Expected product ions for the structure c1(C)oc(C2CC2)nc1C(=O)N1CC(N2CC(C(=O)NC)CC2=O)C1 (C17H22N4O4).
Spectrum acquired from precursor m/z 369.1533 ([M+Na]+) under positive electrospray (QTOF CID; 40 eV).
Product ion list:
109.0490|37, 125.0803|31, 191.0811|161 [C10H11N2O2+], 201.0640|999 [C9H10N2NaO2+], 202.0720|71 [C9H11N2NaO2+], 203.0692|31, 369.1519|177 [C17H22N4NaO4+]
Collision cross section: 184.5
